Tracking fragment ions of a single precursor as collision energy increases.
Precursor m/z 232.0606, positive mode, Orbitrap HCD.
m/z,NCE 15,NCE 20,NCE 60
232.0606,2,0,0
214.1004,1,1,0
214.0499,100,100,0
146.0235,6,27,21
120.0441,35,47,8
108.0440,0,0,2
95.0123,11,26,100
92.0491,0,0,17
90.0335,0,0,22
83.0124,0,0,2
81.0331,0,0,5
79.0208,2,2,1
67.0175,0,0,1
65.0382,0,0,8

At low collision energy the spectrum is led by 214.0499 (C12H8NO3+); at high energy, 95.0123 (C5H3O2+) takes over.
What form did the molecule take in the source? [M+H]+. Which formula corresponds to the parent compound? C12H9NO4. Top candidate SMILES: O=C(Nc1ccccc1C(=O)O)c1ccco1. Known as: 2-(furan-2-amido)benzoic acid.
